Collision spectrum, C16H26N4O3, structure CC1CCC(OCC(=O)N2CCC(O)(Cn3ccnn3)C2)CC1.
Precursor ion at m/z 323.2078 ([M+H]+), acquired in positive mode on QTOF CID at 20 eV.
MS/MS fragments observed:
82.065 = 3 | 97.102 = 4 | 100.076 = 6
128.072 = 2 | 140.072 = 2 | 169.109 = 4
227.114 = 100 | 323.208 = 7
Ion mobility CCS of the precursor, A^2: 180.3
